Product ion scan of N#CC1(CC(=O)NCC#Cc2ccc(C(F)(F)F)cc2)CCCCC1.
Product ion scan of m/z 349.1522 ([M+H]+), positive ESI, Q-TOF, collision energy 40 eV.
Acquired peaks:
strong (>30%): 95.086 [C7H11+] 183.042 [C10H6F3+] 200.068 [C10H9F3N+] 201.053
medium (5-30%): 81.070 [C6H9+] 122.097 [C8H12N+] 133.045 [C9H6F+] 150.092 [C9H12NO+] 153.051 [C9H7F2+] 181.046 349.152 [C19H20F3N2O+]
weak (<5%): 79.055 [C6H7+] 105.070 [C8H9+] 123.081 [C8H11O+] 173.021 180.063
